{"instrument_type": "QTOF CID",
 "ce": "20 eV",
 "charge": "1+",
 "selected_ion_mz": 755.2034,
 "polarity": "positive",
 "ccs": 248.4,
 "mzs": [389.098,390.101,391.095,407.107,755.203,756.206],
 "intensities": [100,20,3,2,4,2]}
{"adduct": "[2M+Na]+", "formula": "C17H22N2O3S2"}
